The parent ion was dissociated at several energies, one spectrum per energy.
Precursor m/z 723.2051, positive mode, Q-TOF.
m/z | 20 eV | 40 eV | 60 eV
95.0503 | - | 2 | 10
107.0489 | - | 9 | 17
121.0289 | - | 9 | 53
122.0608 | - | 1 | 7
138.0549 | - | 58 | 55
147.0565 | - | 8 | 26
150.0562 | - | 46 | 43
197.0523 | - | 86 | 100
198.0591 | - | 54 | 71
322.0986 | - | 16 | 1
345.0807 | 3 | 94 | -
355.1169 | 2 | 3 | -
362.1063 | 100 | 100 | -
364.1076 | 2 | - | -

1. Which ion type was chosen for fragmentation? [2M+H]+
2. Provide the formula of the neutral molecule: C16H13F2N5O3
3. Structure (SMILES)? NC(=O)c1ccc(OCc2nnnn2-c2ccc(OC(F)F)cc2)cc1
